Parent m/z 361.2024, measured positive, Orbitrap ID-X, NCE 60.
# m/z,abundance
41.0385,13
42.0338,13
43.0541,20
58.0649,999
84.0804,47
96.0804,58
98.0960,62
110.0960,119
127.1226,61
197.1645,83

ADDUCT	[M+H]+
FORMULA	C19H25FN4O2
FRAGMENTS	197.1645 C11H21N2O+, 110.0960 C7H12N+, 58.0649 C3H8N+
SMILES	CC(C)C(=O)NCC1CCCN(Cc2nc(-c3ccc(F)cc3)no2)C1
